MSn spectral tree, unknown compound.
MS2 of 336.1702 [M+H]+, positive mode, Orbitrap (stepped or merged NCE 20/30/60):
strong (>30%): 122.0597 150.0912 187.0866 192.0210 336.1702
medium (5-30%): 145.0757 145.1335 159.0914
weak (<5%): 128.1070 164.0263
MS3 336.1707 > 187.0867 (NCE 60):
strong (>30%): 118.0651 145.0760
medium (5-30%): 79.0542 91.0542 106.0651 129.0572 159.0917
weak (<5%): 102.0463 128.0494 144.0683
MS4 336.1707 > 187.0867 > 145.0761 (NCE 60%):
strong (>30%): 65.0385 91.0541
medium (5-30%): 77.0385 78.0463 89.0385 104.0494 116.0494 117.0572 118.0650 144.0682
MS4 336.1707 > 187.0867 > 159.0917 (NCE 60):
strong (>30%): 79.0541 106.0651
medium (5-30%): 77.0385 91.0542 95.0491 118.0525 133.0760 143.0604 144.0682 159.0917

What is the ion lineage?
C20H22N3O2+ -(C9H11NO)-> C11H11N2O+ -(C2H2O)-> C9H9N2+
C20H22N3O2+ -(C9H11NO)-> C11H11N2O+ -(CO)-> C10H11N2+
{"formula": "C20H21N3O2", "smiles": "CCOc1ccc(N2CC(c3nc4ccc(C)cc4[nH]3)CC2=O)cc1"}
